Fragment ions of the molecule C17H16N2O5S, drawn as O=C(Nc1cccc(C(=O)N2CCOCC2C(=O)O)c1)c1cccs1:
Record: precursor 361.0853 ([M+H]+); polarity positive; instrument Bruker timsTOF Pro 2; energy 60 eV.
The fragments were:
94.030 25 C5H4NO+
110.991 999 C5H3OS+
112.986 44 C4HO4+
115.055 21
130.066 29 C9H8N+
140.050 23 C10H6N+
141.057 30
147.027 48
169.053 58
170.061 36 C11H8NO+
173.030 23 C10H7NS+
174.036 27 C10H8NS+
184.022 59 C11H6NS+
201.024 24 C11H7NOS+
202.031 31 C11H8NOS+
